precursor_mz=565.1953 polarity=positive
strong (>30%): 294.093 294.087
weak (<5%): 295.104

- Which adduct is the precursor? [2M+Na]+
- Monoisotopic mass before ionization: 271.1020
- Which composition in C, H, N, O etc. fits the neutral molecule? C13H15F2NO3
- Double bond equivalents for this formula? 6
- Instrument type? Bruker timsTOF Pro 2
- CE: 20 eV
